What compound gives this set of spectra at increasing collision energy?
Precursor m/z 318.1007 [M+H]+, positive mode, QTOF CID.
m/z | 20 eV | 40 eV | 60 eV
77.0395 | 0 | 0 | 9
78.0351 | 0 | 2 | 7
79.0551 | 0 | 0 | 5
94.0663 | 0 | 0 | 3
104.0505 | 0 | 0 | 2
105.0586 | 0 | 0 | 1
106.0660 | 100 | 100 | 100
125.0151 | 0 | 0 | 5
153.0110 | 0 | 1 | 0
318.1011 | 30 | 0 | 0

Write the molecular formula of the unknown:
C16H16ClN3O2
Please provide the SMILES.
O=C(NCCc1ccncc1)NC1COc2cccc(Cl)c21
